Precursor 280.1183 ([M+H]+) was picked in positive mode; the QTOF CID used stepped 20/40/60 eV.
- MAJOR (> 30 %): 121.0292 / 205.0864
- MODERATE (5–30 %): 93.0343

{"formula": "C14H17NO5", "smiles": "O=C(O)CNC(=O)c1cccc(OCC2CCCO2)c1"}
